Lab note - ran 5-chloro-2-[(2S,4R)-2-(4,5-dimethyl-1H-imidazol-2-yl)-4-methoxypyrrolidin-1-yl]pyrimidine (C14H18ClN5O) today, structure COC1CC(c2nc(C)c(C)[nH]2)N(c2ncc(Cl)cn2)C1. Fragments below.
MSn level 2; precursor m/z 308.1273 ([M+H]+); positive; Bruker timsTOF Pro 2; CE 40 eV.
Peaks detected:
| m/z | rel. int. | ion |
|---|---|---|
| 97.077 | 15 | C5H9N2+ |
| 112.991 | 7 | C4H2ClN2+ |
| 123.093 | 8 | C7H11N2+ |
| 135.092 | 11 | C8H11N2+ |
| 142.017 | 9 | C5H5ClN3+ |
| 147.093 | 100 | C9H11N2+ |
| 154.017 | 72 | C6H5ClN3+ |
| 156.033 | 9 | C6H7ClN3+ |
| 171.020 | 6 |  |
| 180.033 | 64 | C8H7ClN3+ |
| 186.044 | 61 | C7H9ClN3O+ |
| 212.060 | 5 | C9H11ClN3O+ |
